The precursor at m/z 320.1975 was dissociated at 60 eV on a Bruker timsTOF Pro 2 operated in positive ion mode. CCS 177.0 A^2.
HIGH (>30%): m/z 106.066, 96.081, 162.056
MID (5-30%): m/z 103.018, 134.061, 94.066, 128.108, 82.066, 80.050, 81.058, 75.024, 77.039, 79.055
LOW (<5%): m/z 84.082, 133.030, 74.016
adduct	[M+H]+
formula	C17H25N3O3
smiles	CNC(=O)c1cccc(C(=O)N(C)CC2CC(OC)CN2C)c1
